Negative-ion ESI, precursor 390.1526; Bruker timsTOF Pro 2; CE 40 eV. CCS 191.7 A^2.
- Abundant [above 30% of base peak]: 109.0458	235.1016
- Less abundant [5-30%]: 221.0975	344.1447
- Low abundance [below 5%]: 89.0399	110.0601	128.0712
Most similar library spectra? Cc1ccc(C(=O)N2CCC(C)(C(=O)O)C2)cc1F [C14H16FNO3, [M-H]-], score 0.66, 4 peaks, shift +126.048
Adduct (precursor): [M+HCOO]-
Candidate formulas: C20H21F2NO2 (+1.0 ppm), C9H24ClN7O5 (+4.8 ppm), C13H18F3N7O (+5.5 ppm), C10H25FN5O5P (-9.7 ppm); 54 CHNOPSFCl formulas within 10 ppm
What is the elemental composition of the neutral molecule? C20H21F2NO2
Formula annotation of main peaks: 344.1447 C20H20F2NO2-, 235.1016 C13H14FNO2-, 128.0712 C6H10NO2-, 109.0458 C7H6F-
Suggested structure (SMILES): O=C(NC(Cc1cccc(F)c1)c1cccc(F)c1)C1CCOCC1
